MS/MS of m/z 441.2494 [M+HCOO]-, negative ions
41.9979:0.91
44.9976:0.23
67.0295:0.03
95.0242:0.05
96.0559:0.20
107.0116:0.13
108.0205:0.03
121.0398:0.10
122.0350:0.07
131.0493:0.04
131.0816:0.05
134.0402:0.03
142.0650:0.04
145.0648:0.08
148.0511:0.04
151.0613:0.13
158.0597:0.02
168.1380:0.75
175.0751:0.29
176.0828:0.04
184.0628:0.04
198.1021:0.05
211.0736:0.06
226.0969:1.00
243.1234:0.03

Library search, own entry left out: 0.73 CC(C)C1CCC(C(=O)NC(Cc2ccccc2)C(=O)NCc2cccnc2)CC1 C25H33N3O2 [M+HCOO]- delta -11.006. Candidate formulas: C18H32F4N4O (-0.1 ppm), C16H37FN6S2 (+1.7 ppm), C23H32N4O2 (-3.4 ppm), C19H28N10 (+3.4 ppm), C15H34ClFN8O (-4.1 ppm); 21 CHNOPSFCl formulas within 5 ppm. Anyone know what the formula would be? C23H32N4O2. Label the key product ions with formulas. 226.0969 C13H12N3O-; 151.0613 C6H7N4O-; 107.0116 C4HN3O-; 96.0559 C4H6N3-; 41.9979 CNO-. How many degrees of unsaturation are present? 10. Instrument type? Orbitrap ID-X. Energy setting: NCE 60.
